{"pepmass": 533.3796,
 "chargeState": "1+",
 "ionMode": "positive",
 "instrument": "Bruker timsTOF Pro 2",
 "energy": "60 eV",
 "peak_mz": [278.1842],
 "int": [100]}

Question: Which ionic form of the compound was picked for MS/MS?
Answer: [2M+Na]+
Question: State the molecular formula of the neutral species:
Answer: C13H25N3O2
